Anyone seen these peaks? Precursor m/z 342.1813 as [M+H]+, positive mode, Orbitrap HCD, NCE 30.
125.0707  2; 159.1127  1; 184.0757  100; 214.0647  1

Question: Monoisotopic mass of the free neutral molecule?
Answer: 341.1739
Question: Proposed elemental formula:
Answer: C19H23N3O3
Question: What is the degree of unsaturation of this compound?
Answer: 10
Question: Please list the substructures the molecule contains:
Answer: amide, methoxy, benzene ring, piperazine
Question: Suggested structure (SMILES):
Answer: COCC(=O)N1CCN(C(=O)c2c[nH]cc2Cc2ccccc2)CC1
